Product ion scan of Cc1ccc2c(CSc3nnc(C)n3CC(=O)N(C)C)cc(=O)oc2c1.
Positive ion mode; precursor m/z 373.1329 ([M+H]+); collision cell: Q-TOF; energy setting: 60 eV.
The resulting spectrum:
+++ >30%: 86.0600, 115.0203, 128.0281, 129.0359, 149.0428, 155.0158, 156.0225, 167.0934
Collision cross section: 181.4
